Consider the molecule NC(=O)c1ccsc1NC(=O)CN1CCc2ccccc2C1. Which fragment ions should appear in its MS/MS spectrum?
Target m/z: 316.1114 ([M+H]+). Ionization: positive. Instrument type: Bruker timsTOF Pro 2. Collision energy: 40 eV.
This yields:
strong (over 30%): 146.0971
medium (5 to 30%): 117.0703; 119.0862; 152.0173
weak (up to 5%): 98.0966; 124.0224; 131.0731
CCS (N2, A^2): 176.5
